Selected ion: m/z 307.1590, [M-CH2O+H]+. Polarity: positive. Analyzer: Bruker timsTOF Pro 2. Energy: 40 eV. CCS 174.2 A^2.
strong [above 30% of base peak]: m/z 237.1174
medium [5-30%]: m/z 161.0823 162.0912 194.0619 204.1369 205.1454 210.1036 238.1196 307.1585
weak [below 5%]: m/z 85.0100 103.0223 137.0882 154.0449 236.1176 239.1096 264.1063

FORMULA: C16H24N4O2S
FRAGMENTS: 264.1063 C12H16N4OS+, 237.1174 C11H17N4S+, 205.1454 C11H17N4+, 161.0823 C8H9N4+, 103.0223 C4H7OS+, 85.0100 C4H5S+
GROUPS: thioether, pyrimidine
SMILES: CCCCc1c(C)nc2nc(SCC3CCOCO3)nn2c1C
